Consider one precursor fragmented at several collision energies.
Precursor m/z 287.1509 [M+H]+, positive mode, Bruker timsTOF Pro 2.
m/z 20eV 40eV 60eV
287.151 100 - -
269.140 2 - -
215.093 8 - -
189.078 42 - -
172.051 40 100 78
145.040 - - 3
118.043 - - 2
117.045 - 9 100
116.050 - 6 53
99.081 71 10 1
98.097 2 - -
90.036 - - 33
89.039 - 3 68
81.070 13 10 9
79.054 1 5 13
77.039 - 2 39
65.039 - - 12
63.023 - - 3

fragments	189.078 C9H9N4O+, 172.051 C9H6N3O+, 99.081 C6H11O+, 90.036 C6H4N+, 81.070 C6H9+, 79.054 C6H7+, 77.039 C6H5+, 65.039 C5H5+
formula	C15H18N4O2
smiles	O=C(NC(C)C1CCCO1)c1cnn(-c2ccccc2)n1
